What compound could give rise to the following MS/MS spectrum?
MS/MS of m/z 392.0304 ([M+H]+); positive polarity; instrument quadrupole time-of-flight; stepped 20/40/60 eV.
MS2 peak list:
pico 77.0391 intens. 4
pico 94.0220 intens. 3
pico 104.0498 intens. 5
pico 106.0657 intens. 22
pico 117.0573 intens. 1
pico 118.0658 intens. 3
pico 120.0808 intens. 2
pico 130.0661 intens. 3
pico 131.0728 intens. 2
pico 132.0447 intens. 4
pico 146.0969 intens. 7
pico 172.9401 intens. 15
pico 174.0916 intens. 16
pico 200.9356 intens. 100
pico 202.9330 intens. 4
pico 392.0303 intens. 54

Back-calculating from [M+H]+, 392.0304 - 1.0073 yields a neutral mass of 391.0231 Da.
Allowing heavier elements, C18H15BrFNO3 fits at +3.0 ppm (RDBE 11).
What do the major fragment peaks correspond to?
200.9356 C7H3BrFO+, loss of C11H13NO2
174.0916 C11H12NO+, loss of C7H4BrFO2
172.9401 C6H3BrF+, loss of C12H13NO3
146.0969 C10H12N+, loss of C8H4BrFO3
132.0447 C8H6NO+, loss of C10H10BrFO2
106.0657 C7H8N+, loss of C11H8BrFO3
104.0498 C7H6N+, loss of C11H10BrFO3
77.0391 C6H5+, loss of C12H11BrFNO3; phenyl
Fragment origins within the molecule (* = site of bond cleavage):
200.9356 *C(=O)c1cccc(F)c1Br
174.0916 *CC1CC(=O)N(c2ccccc2)C1
172.9401 *c1cccc(F)c1Br
106.0657 *CN(*)c1ccccc1
Structure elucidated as O=C(OCC1CC(=O)N(c2ccccc2)C1)c1cccc(F)c1Br; its formula is C18H15BrFNO3.
